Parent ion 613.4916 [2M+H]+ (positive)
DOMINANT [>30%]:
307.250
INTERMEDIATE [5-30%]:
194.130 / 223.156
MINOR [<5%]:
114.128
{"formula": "C17H30N4O", "precursor_ion": "C34H61N8O2+", "smiles": "CCc1c(NC(=O)N2CC(C)(C)C2(C)C)cnn1CC(C)C", "name": "N-[5-ethyl-1-(2-methylpropyl)-1H-pyrazol-4-yl]-2,2,3,3-tetramethylazetidine-1-carboxamide", "instrument": "Bruker timsTOF Pro 2", "collision_energy": "40 eV", "ccs": "261.3"}
